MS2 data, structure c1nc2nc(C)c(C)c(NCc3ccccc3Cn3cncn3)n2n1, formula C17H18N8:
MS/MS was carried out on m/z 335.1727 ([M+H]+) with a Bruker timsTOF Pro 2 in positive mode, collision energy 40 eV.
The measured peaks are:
+++ (> 30 %): 170.0719 [C10H8N3+]	172.0875 [C10H10N3+]
++ (5–30 %): 266.1412 [C15H16N5+]
+ (≤ 5 %): 103.0552 [C8H7+]	105.0708 [C8H9+]	116.0536	118.0665 [C8H8N+]	128.0504
